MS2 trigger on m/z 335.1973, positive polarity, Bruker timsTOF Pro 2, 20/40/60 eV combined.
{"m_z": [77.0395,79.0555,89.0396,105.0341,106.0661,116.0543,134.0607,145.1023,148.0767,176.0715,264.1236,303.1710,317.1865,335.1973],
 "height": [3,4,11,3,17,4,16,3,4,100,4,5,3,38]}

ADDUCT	[M+H]+
CANDIDATE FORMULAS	C18H26N2O4 (+2.3 ppm), C19H27FN2S (+6.4 ppm), C18H27ClN4 (-7.2 ppm); 28 CHNOPSFCl formulas within 10 ppm
FORMULA	C18H26N2O4
PRECURSOR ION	C18H27N2O4+
FRAGMENTS	303.1710 C17H23N2O3+, 264.1236 C14H18NO4+, 176.0715 C10H10NO2+, 148.0767 C9H10NO+, 134.0607 C8H8NO+, 106.0661 C7H8N+, 89.0396 C7H5+, 79.0555 C6H7+
NEUTRAL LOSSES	CH4O (methanol) to 303.1710
DIAGNOSTIC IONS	105.0341 = benzoyl, 77.0395 = phenyl
RDBE	7
GROUPS	amide, methoxy, benzene ring, morpholine
NAME	N-({4-[6-(methoxymethyl)-2,2-dimethylmorpholine-4-carbonyl]phenyl}methyl)acetamide
SMILES	COCC1CN(C(=O)c2ccc(CNC(C)=O)cc2)CC(C)(C)O1
